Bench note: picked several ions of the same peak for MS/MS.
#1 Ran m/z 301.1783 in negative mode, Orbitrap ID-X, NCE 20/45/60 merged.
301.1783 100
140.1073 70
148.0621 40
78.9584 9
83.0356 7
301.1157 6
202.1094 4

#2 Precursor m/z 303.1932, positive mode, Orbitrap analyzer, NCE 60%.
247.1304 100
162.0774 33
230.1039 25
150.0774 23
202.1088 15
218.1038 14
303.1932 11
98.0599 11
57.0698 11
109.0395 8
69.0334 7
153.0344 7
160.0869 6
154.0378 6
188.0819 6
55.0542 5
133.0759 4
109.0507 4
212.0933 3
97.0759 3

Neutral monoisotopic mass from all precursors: 302.1856 from 301.1783 as [M-H]-, 302.1859 from 303.1932 as [M+H]+.
State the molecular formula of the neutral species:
C15H22N6O
Exercise: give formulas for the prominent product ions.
from the [M+H]+ precursor, 247.1304 C11H15N6O+; 230.1039 C11H12N5O+; 202.1088 C10H12N5+; 162.0774 C7H8N5+; 150.0774 C6H8N5+
Give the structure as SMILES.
Cc1cc(N2CCC(C(=O)NC(C)(C)C)C2)n2ncnc2n1
